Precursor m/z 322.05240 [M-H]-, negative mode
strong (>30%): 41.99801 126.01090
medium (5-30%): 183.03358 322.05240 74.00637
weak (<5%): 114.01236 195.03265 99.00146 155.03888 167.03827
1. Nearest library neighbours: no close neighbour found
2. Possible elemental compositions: C12H16Cl2FN3O2 (-2.1 ppm), C12H14N5O2PS (-2.8 ppm), C13H14ClN5OS (-3.4 ppm), C6H13F4N7S2 (-4.1 ppm), C21H9NO3 (+4.4 ppm); 40 CHNOPSFCl formulas within 5 ppm
3. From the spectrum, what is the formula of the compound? C13H14ClN5OS
4. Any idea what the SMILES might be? Cc1nnc(N2CC(NC(=O)Nc3cccc(Cl)c3)C2)s1
5. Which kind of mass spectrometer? Orbitrap ID-X
6. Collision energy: NCE 30%
